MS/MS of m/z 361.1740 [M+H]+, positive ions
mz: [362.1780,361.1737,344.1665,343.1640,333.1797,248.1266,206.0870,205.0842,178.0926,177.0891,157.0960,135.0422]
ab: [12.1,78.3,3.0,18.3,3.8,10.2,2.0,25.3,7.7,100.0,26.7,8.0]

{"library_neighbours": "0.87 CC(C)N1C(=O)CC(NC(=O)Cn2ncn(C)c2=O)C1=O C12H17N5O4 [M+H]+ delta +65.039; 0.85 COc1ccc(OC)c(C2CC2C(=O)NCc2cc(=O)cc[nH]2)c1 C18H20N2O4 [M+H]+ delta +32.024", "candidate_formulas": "C17H23F3N2O3 (+1.8 ppm), C15H28F3O4P (-2.8 ppm), C12H21F5N6O (-8.3 ppm); 70 CHNOPSFCl formulas within 10 ppm", "formula": "C17H23F3N2O3", "precursor_ion": "C17H24F3N2O3+", "fragments": "343.1640 C17H22F3N2O2+; 333.1797 C16H24F3N2O2+; 248.1266 C12H17F3NO+; 205.0842 C10H12F3O+; 177.0891 C9H12F3+; 157.0960 C7H13N2O2+; 135.0422 C6H6F3+", "smiles": "CC(C)N1C(=O)CC(NC(=O)C2C3CCC(CC3)C2C(F)(F)F)C1=O", "instrument": "Bruker timsTOF Pro 2", "collision_energy": "20 eV", "ccs": "182.4"}
